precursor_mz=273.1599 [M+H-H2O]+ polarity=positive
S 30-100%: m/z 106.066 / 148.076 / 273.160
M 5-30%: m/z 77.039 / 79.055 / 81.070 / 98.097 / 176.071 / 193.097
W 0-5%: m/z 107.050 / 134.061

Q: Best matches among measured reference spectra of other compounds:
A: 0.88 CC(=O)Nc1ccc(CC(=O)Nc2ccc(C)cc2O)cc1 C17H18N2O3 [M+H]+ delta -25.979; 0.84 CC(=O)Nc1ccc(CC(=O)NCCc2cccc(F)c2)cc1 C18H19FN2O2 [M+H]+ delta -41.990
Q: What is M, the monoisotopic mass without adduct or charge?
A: 290.1630
Q: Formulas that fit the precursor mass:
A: C16H22N2O3 (+0.5 ppm), C14H24F2N2S (+1.2 ppm), C9H22N8OS (-1.9 ppm), C14H27O4P (-5.2 ppm), C9H19FN8O2 (+5.8 ppm); 15 CHNOPSFCl formulas within 10 ppm
Q: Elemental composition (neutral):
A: C16H22N2O3
Q: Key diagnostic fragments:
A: 77.039 = phenyl
Q: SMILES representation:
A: C(=O)(Cc1ccc(NC(C)=O)cc1)NC1CCC(O)CC1
Q: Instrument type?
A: Bruker timsTOF Pro 2
Q: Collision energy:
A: stepped 20/40/60 eV
Q: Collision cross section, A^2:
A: 169.4
